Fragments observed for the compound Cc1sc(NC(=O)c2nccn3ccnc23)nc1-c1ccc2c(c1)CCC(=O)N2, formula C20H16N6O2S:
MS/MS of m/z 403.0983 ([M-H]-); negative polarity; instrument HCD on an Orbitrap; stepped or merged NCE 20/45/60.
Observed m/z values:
41.9980 (4), 57.9751 (5), 91.0295 (2), 92.0248 (76), 118.0404 (9), 181.0069 (9), 186.0412 (100), 216.0479 (2), 224.0819 (3), 257.0618 (6), 284.0489 (44), 403.0990 (7)
